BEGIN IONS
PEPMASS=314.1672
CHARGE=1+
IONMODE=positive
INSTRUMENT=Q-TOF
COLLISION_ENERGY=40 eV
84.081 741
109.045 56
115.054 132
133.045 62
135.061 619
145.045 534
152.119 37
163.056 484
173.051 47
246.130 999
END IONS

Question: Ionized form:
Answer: [M+H]+
Question: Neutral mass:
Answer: 313.1590
Question: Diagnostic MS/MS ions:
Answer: 109.045 = fluorobenzyl
Question: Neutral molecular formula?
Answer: C18H20FN3O
Question: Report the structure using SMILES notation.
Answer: O=C(C1CC1c1cccc(F)c1)N1CCCC1Cn1cccn1
